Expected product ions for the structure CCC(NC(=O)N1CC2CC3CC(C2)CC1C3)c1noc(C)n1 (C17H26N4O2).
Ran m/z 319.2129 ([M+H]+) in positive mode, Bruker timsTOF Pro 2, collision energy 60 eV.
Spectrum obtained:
67.0546 = 0.28, 77.0388 = 0.46, 79.0545 = 0.67, 81.0702 = 0.28, 91.0549 = 0.46, 93.0705 = 1.00, 105.0705 = 0.15, 107.0863 = 0.50, 121.1021 = 0.11, 135.1178 = 0.72, 150.1285 = 0.28, 178.1230 = 0.12
CCS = 178.5
